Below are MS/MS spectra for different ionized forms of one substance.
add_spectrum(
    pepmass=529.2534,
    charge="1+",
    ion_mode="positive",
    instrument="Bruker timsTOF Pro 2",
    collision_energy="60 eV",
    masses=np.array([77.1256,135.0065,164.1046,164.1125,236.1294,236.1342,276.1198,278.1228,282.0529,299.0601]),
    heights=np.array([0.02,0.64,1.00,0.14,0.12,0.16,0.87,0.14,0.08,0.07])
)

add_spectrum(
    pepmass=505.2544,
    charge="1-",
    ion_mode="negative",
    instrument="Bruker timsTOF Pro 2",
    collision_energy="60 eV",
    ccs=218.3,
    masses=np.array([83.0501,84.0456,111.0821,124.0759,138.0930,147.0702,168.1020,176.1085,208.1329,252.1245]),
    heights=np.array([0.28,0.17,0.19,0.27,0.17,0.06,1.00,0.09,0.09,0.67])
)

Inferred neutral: 253.1321 from 529.2534 as [2M+Na]+, 253.1308 from 505.2544 as [2M-H]-
formula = C13H19NO4
fragments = from the [2M-H]- precursor, 252.1245 C13H18NO4-; 124.0759 C7H10NO-; 111.0821 C7H11O-; 84.0456 C4H6NO-; 83.0501 C5H7O-
smiles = O=C(O)C1CC1C(=O)N(CC1CCOC1)C1CC1
